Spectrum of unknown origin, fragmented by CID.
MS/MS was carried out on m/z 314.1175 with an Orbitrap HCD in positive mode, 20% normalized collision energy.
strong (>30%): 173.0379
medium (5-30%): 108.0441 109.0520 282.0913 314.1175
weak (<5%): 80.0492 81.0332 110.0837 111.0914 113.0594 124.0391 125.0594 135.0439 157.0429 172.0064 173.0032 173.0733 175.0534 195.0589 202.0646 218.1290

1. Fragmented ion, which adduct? [M+H]+
2. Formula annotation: C13H19N3O4S
3. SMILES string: COC(CNS(=O)(=O)c1c(C)nn(C)c1C)c1ccco1
